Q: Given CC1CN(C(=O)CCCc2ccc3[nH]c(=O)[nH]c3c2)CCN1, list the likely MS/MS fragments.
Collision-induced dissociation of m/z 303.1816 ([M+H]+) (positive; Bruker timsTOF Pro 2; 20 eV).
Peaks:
strong (>30%): 101.1077 203.0821 303.1825
medium (5-30%): 246.1238
weak (<5%): 286.1554
CCS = 168.0
